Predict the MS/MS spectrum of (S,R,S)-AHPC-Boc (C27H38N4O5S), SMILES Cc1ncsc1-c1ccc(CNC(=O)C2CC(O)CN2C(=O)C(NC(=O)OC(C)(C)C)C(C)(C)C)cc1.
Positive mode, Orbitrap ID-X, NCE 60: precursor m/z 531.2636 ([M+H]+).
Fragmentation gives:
68.0493 (8, C4H6N+), 86.0598 (42, C4H8NO+), 86.0962 (11, C5H12N+), 114.0548 (2, C5H8NO2+), 188.0531 (100, C11H10NS+), 205.0799 (12, C11H13N2S+), 318.1284 (3)
